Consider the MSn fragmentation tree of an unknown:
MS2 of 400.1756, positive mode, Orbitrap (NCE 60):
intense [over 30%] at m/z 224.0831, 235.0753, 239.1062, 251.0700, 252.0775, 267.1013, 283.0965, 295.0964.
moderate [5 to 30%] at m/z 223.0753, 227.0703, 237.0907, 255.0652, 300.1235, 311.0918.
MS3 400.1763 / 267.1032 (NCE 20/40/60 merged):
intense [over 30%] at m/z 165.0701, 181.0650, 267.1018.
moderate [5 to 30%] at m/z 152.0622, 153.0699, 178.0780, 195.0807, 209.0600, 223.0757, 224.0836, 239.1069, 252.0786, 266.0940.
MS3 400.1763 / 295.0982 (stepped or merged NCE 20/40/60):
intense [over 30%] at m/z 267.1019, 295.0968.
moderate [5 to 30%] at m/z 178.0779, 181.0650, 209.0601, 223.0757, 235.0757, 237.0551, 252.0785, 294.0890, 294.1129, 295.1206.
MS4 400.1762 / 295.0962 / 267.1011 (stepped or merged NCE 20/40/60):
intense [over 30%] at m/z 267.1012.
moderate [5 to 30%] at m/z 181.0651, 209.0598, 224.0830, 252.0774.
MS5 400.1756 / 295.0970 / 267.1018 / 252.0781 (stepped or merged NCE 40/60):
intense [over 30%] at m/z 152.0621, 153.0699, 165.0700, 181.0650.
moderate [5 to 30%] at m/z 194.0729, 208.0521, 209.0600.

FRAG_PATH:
C22H26NO6+, minus C5H11NO3 gives C17H15O3+
C22H26NO6+, minus C4H11NO2 gives C18H15O4+, minus CO gives C17H15O3+, minus CH3 gives C16H12O3+
Which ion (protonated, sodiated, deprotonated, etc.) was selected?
[M+H]+
Which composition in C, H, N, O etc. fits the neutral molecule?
C22H25NO6
Resolved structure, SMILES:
COc1cc2c(c(OC)c1OC)-c1ccc(OC)c(=O)cc1C(NC(C)=O)CC2
State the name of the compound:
colchicine
